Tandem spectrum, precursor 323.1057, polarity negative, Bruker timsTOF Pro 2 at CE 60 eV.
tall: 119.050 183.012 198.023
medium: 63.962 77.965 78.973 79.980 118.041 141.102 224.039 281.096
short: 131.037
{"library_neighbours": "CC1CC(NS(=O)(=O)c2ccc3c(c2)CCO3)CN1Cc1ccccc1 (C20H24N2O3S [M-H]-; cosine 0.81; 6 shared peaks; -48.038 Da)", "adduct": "[M-H]-", "neutral_mass": "324.1144", "formula": "C15H20N2O4S", "smiles": "CC(=O)N1CCC(NS(=O)(=O)c2ccc3c(c2)CCO3)CC1"}
